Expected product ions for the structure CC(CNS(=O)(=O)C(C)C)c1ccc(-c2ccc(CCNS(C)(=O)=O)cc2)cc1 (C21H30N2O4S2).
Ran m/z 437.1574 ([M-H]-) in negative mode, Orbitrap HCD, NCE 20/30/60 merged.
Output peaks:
Major [>30%]: [93.9964 [CH4NO2S-], 302.1207 [C17H20NO2S-], 330.1520 [C19H24NO2S-], 437.1556 [C21H29N2O4S2-]]
Moderate [5-30%]: [63.9620 [O2S-], 78.9729 [HNO2S-], 78.9855 [CH3O2S-], 79.9807 [H2NO2S-], 122.0277 [C3H8NO2S-]]
Minor [<5%]: [107.0168 [C3H7O2S-], 182.0731, 287.0974 [C16H17NO2S-]]
